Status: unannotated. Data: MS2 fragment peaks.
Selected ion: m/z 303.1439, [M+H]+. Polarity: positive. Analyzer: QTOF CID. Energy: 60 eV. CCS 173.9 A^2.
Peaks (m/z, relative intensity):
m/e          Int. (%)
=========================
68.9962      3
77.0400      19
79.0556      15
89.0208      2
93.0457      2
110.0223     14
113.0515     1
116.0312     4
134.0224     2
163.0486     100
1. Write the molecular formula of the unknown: C13H17F3N4O
2. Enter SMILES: O=C(NCc1cc(C(F)(F)F)n(C)n1)C1CC(N)C2CC12
